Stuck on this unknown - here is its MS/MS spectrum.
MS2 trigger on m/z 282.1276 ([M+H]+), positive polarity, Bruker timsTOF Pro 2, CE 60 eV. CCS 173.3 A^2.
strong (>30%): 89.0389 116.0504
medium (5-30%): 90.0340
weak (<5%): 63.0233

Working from [M+H]+: M = 282.1276 - 1.0073 = 281.1203 Da.
We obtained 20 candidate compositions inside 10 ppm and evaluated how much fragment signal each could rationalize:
C21H15N -0.4 ppm, 100%
C11H13F2N7 +1.0 ppm, 100%
C13H19N3O2S +1.9 ppm, 100%
Fragments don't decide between C13H19N3O2S and C21H15N here. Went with C13H19N3O2S (+1.9 ppm, RDBE 6).
Identify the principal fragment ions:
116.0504 C8H6N+, loss of C5H14N2O2S
89.0389 C7H5+, loss of C6H15N3O2S
Parts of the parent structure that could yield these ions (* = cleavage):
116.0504 *c1cc(C#N)ccc1C
89.0389 *c1ccc(C)c(*)c1
Candidate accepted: CCCC(N)CNS(=O)(=O)c1cc(C#N)ccc1C, C13H19N3O2S.
